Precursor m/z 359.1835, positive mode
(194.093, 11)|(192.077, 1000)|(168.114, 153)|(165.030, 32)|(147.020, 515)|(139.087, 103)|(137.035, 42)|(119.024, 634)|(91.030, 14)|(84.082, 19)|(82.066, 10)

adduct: [M+H]+
neutral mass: 358.1753
formula: C17H22N6O3
precursor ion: C17H23N6O3+
smiles: Cc1noc(C2CCCN(C(=O)Nc3ccnc(C(=O)N(C)C)c3)C2)n1
instrument: Bruker timsTOF Pro 2
collision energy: 40 eV
ccs: 186.2
